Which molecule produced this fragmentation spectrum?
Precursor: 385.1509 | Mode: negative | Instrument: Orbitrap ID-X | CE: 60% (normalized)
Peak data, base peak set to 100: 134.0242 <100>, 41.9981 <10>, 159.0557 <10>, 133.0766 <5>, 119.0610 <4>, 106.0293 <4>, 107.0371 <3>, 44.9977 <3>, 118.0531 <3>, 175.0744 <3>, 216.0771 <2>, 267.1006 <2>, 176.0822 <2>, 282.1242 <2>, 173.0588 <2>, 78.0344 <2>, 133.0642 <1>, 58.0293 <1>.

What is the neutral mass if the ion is [M+HCOO]-? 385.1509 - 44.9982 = 340.1527 Da.
Note: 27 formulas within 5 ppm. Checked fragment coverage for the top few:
C13H21ClN8O 0.0 ppm, 100%
C12H21N8O2P +0.6 ppm, 100%
C18H20N4O3 -2.5 ppm, 100%
C11H20N10OS -4.5 ppm, 100%
Tied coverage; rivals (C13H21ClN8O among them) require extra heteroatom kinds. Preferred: C18H20N4O3, -2.5 ppm, RDBE 11.
Product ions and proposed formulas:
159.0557 C9H7N2O-, loss of C10H14N2O4
134.0242 C7H4NO2-, loss of C12H17N3O3
133.0766 C8H9N2-, loss of C11H12N2O5
119.0610 C7H7N2-, loss of C12H14N2O5
41.9981 CNO-, loss of C18H21N3O4; cyanate
Q: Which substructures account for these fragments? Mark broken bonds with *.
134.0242 *Oc1ccc(NC(*)=O)cc1
The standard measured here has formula C18H20N4O3 and structure COc1ccc(NC(=O)Cn2c(C)cc(-c3nnc(C)o3)c2C)cc1.
